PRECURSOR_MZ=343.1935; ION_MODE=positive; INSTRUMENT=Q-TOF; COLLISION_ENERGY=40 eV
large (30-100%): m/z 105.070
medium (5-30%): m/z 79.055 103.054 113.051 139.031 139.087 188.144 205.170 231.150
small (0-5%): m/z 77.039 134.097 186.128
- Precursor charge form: [M+H]+
- Monoisotopic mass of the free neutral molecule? 342.1856
- Deduce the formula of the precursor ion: C19H24FN4O+
- Annotated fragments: 231.150 C14H19N2O+; 188.144 C13H18N+; 105.070 C8H9+
- Annotate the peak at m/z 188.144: C13H18N+
- Neutral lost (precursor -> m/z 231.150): C5H5FN2
- So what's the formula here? C19H23FN4O
- Count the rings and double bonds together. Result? 10
- Functional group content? tertiary amine; urea; benzene ring; pyridine; pyrrolidine; aryl fluoride
- Compound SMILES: O=C(NCC1CCN(CCc2ccccc2)C1)Nc1ccncc1F
